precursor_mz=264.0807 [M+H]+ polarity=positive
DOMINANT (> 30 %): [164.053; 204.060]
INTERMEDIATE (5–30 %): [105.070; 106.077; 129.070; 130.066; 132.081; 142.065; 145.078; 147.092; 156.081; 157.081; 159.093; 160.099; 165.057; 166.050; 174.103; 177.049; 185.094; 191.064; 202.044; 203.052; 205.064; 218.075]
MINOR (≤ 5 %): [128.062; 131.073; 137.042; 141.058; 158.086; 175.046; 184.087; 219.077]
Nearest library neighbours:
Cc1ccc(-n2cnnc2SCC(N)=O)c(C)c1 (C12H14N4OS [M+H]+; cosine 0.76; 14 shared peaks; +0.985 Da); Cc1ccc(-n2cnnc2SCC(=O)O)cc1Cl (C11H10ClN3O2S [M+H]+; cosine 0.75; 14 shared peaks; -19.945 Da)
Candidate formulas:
C12H13N3O2S (+2.2 ppm), C5H16ClFN5O2P (+7.6 ppm), C5H13F3N5O2P (-9.4 ppm); 29 CHNOPSFCl formulas within 10 ppm
Give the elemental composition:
C12H13N3O2S
What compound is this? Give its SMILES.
Cc1ccc(-n2cnnc2SCC(=O)O)cc1C
Instrument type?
Bruker timsTOF Pro 2
Energy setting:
40 eV
CCS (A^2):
158.3
